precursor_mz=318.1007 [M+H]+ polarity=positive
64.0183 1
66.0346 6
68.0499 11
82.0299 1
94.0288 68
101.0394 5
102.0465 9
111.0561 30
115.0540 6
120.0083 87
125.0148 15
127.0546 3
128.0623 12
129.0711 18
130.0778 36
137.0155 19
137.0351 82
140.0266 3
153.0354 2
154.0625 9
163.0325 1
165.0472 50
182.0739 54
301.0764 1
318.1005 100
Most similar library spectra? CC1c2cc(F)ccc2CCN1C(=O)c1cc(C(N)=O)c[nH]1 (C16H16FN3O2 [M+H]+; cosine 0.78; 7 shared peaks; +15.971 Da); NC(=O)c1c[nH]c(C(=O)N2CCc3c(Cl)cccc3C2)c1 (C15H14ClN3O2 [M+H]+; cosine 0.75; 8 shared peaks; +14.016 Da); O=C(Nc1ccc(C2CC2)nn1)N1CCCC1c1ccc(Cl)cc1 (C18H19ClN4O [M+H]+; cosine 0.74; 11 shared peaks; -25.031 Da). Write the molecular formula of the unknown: C16H16ClN3O2. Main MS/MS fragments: 182.0739 C10H13ClN+; 165.0472 C10H10Cl+; 137.0351 C6H5N2O2+; 137.0155 C8H6Cl+; 130.0778 C10H10+; 120.0083 C6H2NO2+; 111.0561 C5H7N2O+; 94.0288 C5H4NO+. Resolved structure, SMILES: NC(=O)c1c[nH]c(C(=O)NCC2(c3cccc(Cl)c3)CC2)c1. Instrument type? Bruker timsTOF Pro 2. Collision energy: stepped 20/40/60 eV. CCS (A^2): 173.6.
